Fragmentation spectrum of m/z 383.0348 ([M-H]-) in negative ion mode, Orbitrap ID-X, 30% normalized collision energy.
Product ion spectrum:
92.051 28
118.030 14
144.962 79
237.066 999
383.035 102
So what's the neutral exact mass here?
384.0432
Can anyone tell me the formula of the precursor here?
C20H13Cl2N2O2-
Annotate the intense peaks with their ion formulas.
237.066 C14H9N2O2-; 144.962 C6H3Cl2-
Any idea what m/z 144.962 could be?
C6H3Cl2-
Which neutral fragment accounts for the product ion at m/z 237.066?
C6H4Cl2
Give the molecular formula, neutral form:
C20H14Cl2N2O2
How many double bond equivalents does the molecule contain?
14
Annotated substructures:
amide, benzene ring, aryl chloride
Give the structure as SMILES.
O=C(Nc1ccccc1)c1ccc(NC(=O)c2ccc(Cl)cc2Cl)cc1
